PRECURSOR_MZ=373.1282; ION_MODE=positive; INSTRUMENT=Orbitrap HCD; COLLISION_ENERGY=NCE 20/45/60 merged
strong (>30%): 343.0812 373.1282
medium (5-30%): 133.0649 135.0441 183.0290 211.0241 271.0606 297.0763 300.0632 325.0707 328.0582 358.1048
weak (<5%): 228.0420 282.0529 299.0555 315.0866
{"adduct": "[M+H]+", "formula": "C20H20O7", "np_class": "Shikimates and Phenylpropanoids; Flavonoids", "smiles": "COc1ccc(-c2cc(=O)c3c(OC)c(OC)c(OC)c(OC)c3o2)cc1", "name": "Tangeretin"}
